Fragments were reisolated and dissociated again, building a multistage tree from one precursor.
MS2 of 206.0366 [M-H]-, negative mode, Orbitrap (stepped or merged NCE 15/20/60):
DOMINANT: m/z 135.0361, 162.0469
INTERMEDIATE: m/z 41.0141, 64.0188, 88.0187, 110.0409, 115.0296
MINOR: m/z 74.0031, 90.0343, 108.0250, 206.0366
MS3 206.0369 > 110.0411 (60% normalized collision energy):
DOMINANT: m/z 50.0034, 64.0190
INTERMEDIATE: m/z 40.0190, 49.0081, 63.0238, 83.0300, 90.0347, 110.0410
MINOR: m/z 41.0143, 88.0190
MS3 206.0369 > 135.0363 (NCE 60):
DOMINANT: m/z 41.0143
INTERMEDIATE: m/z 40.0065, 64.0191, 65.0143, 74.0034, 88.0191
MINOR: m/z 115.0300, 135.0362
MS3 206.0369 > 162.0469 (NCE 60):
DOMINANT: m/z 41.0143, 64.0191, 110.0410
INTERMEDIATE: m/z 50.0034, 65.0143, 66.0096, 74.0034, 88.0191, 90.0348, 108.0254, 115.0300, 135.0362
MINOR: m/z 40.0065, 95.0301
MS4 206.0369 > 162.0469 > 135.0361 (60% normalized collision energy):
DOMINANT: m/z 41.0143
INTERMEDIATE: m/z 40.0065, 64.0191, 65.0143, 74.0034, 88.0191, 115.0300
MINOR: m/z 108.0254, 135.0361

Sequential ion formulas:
C9H5FN3O2- -(CO2)-> C8H5FN3- -(CHN)-> C7H4FN2-
FORMULA	C9H6FN3O2
SMILES	O=C(O)c1cnn(-c2ccc(F)cc2)n1
NAME	2-(4-fluorophenyl)-2H-1,2,3-triazole-4-carboxylic acid
